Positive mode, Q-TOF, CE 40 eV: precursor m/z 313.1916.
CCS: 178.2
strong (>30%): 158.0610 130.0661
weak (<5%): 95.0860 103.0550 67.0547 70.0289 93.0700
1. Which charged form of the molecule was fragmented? [M+H]+
2. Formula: C19H24N2O2
3. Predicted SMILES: Cn1ccc2ccc(C(=O)N3CCOCC3CC3CCC3)cc21
